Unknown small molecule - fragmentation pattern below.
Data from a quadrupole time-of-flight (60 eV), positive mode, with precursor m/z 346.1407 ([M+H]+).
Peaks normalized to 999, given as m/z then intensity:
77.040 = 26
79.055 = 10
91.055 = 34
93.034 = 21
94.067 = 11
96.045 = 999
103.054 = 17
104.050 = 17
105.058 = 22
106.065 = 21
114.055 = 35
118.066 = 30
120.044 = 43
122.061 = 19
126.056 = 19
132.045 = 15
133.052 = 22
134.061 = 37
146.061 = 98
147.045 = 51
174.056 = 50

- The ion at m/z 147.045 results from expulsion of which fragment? C8H13N3O3
- Hallmark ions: 77.040 = phenyl
- Identify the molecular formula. C17H19N3O5
- rdbe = 10
- Elucidated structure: n1oc(C)cc1COCC(=O)N1CC(C(=O)NC)Oc2ccccc21
